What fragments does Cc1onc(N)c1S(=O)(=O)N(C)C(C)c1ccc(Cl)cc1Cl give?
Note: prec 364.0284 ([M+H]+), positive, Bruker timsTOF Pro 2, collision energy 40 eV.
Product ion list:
Ion m/z  Height %  label
192.045  26.4
172.993  100.0  C8H7Cl2+
161.002  8.0  C4H5N2O3S+
137.016  38.7  C8H6Cl+
102.047  12.3  C8H6+
101.039  3.7  C8H5+
97.040  3.4  C4H5N2O+
